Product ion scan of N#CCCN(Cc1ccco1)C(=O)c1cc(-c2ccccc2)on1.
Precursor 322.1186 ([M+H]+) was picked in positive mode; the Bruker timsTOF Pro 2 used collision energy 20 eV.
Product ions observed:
# above 30% of base peak
81.033
# 5-30%
224.080, 242.093, 322.118, 105.033, 189.065, 224.087
# below 5%
172.039, 294.124
